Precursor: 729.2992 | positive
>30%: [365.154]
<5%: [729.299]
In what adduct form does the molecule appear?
[2M+H]+
Which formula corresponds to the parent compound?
C18H24N2O4S
MS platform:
Bruker timsTOF Pro 2
CE:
20 eV
Collision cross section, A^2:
262.0
